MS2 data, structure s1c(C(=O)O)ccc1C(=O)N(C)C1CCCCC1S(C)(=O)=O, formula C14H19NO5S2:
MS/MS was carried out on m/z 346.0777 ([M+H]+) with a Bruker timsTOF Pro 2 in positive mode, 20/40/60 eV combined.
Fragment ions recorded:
81.070 7
82.996 6
110.990 36
112.112 3
154.980 100
186.022 15
192.106 7
266.085 13
346.078 29
Ion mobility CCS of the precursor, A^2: 174.1
